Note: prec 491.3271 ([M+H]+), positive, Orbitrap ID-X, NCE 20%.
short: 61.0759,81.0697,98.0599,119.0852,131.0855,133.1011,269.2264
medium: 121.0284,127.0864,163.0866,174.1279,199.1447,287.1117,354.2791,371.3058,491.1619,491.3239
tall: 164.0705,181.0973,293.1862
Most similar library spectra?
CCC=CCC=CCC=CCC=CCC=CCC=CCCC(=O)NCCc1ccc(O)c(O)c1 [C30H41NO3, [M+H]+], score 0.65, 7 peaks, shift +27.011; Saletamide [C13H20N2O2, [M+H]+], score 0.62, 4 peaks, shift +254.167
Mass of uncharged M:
490.3195
Anyone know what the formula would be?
C31H42N2O3
Count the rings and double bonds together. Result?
12
Predicted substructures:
amide; phenol; benzene ring
Annotated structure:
CCC=CCC=CCC=CCC=CCC=CCC=CCCC(=O)NCCNC(=O)c1ccccc1O
Identity:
Edasalonexent
